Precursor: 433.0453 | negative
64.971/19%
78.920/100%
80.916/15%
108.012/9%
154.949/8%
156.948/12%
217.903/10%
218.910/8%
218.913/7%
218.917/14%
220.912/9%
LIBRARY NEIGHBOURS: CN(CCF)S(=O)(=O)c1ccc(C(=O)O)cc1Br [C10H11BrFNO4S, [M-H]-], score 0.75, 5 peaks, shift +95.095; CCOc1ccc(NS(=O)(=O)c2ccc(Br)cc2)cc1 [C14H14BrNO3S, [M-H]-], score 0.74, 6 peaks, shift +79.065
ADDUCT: [M+HCOO]-
FORMULA: C15H21BrN2O3S
GROUPS: amide; sulfonamide; benzene ring; aryl bromide
SMILES: CN(C)S(=O)(=O)c1cc(C(=O)NC2CCCCC2)ccc1Br
NAME: 4-bromo-N-cyclohexyl-3-(dimethylsulfamoyl)benzamide
INSTRUMENT: Bruker timsTOF Pro 2
COLLISION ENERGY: 60 eV
CCS: 189.8
